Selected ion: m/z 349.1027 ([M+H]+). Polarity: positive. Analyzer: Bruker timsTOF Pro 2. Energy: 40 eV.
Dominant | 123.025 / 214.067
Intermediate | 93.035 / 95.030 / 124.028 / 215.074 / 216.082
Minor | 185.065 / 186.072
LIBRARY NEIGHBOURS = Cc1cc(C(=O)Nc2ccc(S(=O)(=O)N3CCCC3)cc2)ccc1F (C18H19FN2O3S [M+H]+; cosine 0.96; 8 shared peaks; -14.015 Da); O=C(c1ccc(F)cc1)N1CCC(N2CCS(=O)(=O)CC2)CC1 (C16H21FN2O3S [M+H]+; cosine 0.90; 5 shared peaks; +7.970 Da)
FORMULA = C17H17FN2O3S
SMILES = CC1(NS(=O)(=O)c2ccc(NC(=O)c3ccc(F)cc3)cc2)CC1
